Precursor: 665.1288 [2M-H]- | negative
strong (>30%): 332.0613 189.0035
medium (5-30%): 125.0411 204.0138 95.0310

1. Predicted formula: C13H16FNO6S
2. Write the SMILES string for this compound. COc1ccc(F)cc1S(=O)(=O)NC(C(=O)O)C1CCOC1
3. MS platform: Bruker timsTOF Pro 2
4. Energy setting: 20/40/60 eV combined
5. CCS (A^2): 233.7
